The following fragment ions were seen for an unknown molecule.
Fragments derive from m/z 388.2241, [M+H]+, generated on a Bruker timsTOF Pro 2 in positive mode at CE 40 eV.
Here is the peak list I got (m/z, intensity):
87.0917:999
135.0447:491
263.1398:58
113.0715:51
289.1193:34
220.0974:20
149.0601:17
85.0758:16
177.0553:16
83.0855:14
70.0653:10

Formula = C21H29N3O4
Smiles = C1CCCCC1NC(=O)N1CCN(C(=O)CCc2ccc3c(c2)OCO3)CC1
